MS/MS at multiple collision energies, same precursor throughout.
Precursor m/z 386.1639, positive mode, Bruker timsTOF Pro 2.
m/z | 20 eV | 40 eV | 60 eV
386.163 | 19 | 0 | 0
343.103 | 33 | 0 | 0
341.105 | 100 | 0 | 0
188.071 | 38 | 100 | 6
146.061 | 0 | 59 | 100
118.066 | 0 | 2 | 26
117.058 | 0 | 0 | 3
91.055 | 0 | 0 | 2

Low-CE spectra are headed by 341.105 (C19H18ClN2O2+); high-CE spectra are headed by 146.061 (C9H8NO+).
1. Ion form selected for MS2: [M+H]+
2. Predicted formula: C21H24ClN3O2
3. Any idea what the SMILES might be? CC(=O)N1CCc2cc(C(=O)NCC(c3ccccc3Cl)N(C)C)ccc21
